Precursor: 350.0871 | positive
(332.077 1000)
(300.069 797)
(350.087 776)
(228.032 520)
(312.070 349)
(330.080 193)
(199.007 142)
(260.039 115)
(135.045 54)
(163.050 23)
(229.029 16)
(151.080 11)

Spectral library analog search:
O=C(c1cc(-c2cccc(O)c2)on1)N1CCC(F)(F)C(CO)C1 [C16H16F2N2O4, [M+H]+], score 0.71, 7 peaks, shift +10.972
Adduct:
[M+H]+
From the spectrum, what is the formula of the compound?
C14H17F2NO5S
Which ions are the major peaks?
332.077 C14H16F2NO4S+, 330.080 C14H17FNO5S+, 312.070 C14H15FNO4S+, 300.069 C13H15FNO4S+, 228.032 C9H10NO4S+
Propose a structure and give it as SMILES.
c1cc(C(=O)O)c(C)c(S(=O)(=O)N2CCC(F)(F)C(CO)C2)c1
Instrument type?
Bruker timsTOF Pro 2
Collision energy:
20 eV
CCS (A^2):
167.7
